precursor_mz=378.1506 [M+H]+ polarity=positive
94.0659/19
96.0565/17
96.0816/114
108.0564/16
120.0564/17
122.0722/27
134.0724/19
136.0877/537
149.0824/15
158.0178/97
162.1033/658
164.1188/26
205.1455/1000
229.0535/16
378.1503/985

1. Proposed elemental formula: C18H21ClFN5O
2. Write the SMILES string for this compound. O=C(CN1CCCC(c2nncn2C2CC2)C1)Nc1cc(Cl)ccc1F
3. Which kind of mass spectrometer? Bruker timsTOF Pro 2
4. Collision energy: 20/40/60 eV combined
5. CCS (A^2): 191.7
